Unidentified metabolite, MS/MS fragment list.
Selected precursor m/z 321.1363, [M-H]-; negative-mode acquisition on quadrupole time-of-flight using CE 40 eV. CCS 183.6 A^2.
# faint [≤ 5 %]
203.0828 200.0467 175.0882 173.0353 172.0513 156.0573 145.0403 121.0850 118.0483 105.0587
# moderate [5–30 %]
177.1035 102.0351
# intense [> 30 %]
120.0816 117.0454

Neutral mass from [M-H]-: 321.1363 + 1.0073 = 322.1436 Da.
Mass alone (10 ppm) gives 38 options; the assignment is C18H18N4O2, error +1.9 ppm, RDBE 12.
Annotated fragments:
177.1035 C10H13N2O-, loss of C8H4N2O
173.0353 C9H5N2O2-, loss of C9H12N2
120.0816 C8H10N-, loss of C10H7N3O2
117.0454 C7H5N2-, loss of C11H12N2O2
102.0351 C7H4N-, loss of C11H13N3O2
Which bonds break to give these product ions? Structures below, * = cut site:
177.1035 *NCC(=O)Nc1cccc(CC)c1
173.0353 *C(=O)NCC(=O)Nc1cccc(*)c1
120.0816 *Nc1cccc(CC)c1
117.0454 *c1cnn2ccccc12
What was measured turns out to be CCc1cccc(NC(=O)CNC(=O)c2cnn3ccccc23)c1, i.e. C18H18N4O2.
